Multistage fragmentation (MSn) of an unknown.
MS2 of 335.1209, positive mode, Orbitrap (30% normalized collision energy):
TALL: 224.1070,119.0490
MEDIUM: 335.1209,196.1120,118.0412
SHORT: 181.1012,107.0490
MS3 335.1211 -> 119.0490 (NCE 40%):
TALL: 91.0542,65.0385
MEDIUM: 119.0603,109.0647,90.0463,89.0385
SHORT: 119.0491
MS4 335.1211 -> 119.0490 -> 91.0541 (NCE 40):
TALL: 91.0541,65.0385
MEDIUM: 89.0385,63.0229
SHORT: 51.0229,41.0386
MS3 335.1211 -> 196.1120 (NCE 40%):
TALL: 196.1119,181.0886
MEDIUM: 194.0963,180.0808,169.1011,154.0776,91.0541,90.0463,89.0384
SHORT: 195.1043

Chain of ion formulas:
C20H19N2OS+ -(C12H12N2S)-> C8H7O+ -(CO)-> C7H7+
C20H19N2OS+ -(C6H5NOS)-> C14H14N+
How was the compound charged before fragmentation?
[M+H]+
Give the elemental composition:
C20H18N2OS
What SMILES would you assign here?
Cc1ccc(NC(=O)c2ccc(CSc3ccccn3)cc2)cc1
